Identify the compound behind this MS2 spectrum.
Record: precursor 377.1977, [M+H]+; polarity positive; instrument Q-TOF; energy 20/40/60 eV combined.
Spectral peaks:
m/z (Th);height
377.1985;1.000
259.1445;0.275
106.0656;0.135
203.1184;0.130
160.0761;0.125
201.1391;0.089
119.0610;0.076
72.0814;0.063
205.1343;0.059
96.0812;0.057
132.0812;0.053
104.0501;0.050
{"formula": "C22H24N4O2", "smiles": "CCN(C(=O)CCn1cnc2ccccc21)C1CCN(c2ccccc2)C1=O"}
